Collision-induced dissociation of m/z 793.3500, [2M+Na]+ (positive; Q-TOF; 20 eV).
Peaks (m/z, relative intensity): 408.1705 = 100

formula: C21H24FN3O3
